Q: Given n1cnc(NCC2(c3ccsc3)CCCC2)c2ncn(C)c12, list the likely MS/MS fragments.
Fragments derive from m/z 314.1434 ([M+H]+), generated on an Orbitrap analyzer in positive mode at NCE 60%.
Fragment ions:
| MZ | Height |
| ---: | ---: |
| 97.0104 | 1.000 |
| 162.0774 | 0.853 |
| 150.0774 | 0.546 |
| 133.0506 | 0.122 |
| 81.0696 | 0.086 |
| 135.0664 | 0.056 |
| 108.0554 | 0.042 |
